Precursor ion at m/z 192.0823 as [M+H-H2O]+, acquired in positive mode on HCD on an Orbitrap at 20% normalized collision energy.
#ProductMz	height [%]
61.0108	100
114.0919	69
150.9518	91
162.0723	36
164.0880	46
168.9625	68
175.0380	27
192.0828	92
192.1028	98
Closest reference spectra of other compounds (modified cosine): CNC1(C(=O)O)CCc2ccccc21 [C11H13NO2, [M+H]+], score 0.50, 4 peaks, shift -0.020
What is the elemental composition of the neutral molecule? C11H12FNO2
Predicted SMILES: O=C(O)C1CCN(c2ccccc2F)C1
Molecule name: 1-(2-fluorophenyl)pyrrolidine-3-carboxylic acid
